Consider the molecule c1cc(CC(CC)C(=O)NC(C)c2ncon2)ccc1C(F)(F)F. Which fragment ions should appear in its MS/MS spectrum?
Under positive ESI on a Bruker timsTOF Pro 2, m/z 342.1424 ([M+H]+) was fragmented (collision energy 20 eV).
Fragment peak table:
big peaks, over 30%	114.067 [C4H8N3O+]; 159.042 [C8H6F3+]; 201.089 [C11H12F3+]
small peaks, up to 5%	173.058 [C9H8F3+]; 181.083; 229.084 [C12H12F3O+]; 342.143 [C16H19F3N3O2+]
Ion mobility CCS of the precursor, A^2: 169.7
